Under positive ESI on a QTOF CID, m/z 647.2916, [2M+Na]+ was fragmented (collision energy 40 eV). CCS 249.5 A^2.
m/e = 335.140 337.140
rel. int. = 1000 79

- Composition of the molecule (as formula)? C15H24N2O3S
